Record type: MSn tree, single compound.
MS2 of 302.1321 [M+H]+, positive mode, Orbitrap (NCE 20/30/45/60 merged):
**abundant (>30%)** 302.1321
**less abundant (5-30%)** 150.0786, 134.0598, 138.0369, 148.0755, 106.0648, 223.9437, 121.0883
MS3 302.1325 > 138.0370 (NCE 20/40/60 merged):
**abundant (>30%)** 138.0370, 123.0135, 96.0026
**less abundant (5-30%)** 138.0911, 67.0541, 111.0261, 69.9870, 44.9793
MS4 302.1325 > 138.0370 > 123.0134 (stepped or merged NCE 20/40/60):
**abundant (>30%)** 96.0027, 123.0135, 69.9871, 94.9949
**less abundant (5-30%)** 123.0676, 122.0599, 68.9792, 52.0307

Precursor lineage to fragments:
C16H20N3OS+ -(C9H12N2O)-> C7H8NS+ -(CH3)-> C6H5NS+
- Molecular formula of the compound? C16H19N3OS
- Structure, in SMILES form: CCc1ccc(C=NNC(=O)c2cccc(N(C)C)c2)s1
